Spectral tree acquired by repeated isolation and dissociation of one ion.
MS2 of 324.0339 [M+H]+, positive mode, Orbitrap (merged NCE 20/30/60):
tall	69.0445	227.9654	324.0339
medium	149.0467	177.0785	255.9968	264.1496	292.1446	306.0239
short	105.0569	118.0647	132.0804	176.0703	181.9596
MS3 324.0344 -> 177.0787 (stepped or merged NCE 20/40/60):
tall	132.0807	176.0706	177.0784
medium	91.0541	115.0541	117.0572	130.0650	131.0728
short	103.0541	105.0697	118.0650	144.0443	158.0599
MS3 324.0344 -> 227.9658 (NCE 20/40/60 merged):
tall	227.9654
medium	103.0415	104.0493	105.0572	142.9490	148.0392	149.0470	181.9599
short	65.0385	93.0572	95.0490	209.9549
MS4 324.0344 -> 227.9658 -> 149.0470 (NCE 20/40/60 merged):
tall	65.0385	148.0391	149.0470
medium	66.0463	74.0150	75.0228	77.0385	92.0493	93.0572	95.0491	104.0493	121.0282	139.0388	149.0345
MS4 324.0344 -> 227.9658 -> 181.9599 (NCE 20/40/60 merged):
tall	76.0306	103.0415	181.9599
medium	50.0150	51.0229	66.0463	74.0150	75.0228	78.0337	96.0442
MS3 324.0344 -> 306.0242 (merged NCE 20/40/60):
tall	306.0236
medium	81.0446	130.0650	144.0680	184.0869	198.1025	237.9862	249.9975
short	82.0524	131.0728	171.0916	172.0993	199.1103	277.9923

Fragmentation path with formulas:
C13H15BrN3O2+ -(C3H4BrN2)-> C10H11NO2+
C13H15BrN3O2+ -(C5H8N2)-> C8H7BrNO2+ -(Br)-> C8H7NO2+
C13H15BrN3O2+ -(C5H8N2)-> C8H7BrNO2+ -(CH2O2)-> C7H5BrN+
C13H15BrN3O2+ -(H2O)-> C13H13BrN3O+
formula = C13H14BrN3O2
smiles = O=C(O)c1cc(Br)cc(NCCCn2ccnc2)c1
